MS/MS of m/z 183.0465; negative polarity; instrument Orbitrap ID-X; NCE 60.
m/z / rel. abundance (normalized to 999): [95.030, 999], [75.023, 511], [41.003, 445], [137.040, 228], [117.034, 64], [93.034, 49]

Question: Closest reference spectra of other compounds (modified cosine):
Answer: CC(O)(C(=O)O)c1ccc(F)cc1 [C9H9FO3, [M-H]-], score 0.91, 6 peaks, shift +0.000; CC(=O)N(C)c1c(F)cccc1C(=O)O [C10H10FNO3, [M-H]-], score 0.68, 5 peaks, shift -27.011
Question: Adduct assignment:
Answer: [M-H]-
Question: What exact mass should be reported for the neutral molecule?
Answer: 184.0536
Question: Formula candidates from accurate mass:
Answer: C9H9FO3 (+1.1 ppm), C7H11F3S (+2.3 ppm), C5H8N6S (+3.6 ppm); 4 CHNOPSFCl formulas within 5 ppm
Question: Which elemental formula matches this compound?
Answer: C9H9FO3
Question: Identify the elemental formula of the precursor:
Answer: C9H8FO3-
Question: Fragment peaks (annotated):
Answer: 95.030 C6H4F-, 75.023 C6H3-, 41.003 C2HO-
Question: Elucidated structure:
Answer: CC(O)(C(=O)O)c1cccc(F)c1
